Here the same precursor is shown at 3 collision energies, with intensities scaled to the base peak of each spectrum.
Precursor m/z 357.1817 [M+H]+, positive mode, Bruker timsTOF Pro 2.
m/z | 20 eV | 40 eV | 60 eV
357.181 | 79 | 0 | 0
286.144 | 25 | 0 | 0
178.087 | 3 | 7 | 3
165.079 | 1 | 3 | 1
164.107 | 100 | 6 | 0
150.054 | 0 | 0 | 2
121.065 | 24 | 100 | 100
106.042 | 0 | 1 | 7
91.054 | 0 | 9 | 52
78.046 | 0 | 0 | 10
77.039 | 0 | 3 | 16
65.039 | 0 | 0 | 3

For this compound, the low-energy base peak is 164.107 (C10H14NO+) and the high-energy base peak is 121.065 (C8H9O+).
- Major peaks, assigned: 164.107 C10H14NO+; 121.065 C8H9O+; 91.054 C7H7+; 77.039 C6H5+
- Determine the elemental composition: C20H24N2O4
- What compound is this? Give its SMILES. COc1cccc(CN(C)CC(=O)Nc2ccc3c(c2)OCCCO3)c1
